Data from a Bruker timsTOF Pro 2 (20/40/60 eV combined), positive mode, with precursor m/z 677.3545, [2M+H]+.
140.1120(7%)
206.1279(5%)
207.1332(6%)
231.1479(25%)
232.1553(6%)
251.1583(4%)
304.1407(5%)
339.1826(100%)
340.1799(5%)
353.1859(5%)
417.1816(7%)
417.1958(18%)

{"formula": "C19H22N4O2", "rdbe": "11", "groups": "amide; methoxy; benzene ring; indole; piperidine; pyrazole", "smiles": "COc1ccc2[nH]cc(C3CCN(C(=O)c4cn[nH]c4C)CC3)c2c1", "name": "5-methoxy-3-[1-(5-methyl-1H-pyrazole-4-carbonyl)piperidin-4-yl]-1H-indole"}
